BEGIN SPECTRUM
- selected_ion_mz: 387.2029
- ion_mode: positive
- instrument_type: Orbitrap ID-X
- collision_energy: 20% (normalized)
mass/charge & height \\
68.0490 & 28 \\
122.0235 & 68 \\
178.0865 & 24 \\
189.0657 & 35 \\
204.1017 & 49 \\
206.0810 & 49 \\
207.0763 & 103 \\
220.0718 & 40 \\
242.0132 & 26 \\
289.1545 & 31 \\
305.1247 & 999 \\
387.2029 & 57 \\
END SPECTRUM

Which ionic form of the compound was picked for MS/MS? [M+H]+. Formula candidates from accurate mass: C20H26N4O4 (+0.6 ppm), C18H28F2N4OS (+1.1 ppm), C10H27FN10O3S (-4.2 ppm); 39 CHNOPSFCl formulas within 5 ppm. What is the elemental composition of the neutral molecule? C20H26N4O4. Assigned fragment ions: 305.1247 C14H17N4O4+, 207.0763 C10H11N2O3+, 206.0810 C11H12NO3+, 204.1017 C12H14NO2+, 122.0235 C6H4NO2+. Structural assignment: CCc1nnc(C2CC(O)CN2C(=O)c2ccnc(OC3CCCCC3)c2)o1.
